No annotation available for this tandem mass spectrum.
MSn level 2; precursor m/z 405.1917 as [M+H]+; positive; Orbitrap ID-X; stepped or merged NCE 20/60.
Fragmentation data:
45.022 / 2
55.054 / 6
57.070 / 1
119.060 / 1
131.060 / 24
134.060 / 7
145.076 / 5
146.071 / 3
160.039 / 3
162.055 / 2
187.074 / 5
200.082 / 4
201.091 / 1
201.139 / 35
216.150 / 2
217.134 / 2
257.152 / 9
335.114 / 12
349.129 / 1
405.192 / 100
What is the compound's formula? C23H24N4O3
Name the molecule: 4-({3-[4-(4-METHYLPIPERIDIN-1-YL)PHENYL]-1,2,4-OXADIAZOL-5-YL}METHYL)-3,4-DIHYDRO-2H-1,4-BENZOXAZIN-3-ONE
Give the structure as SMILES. c1cccc2c1OCC(=O)N2Cc1nc(-c2ccc(N3CCC(C)CC3)cc2)no1
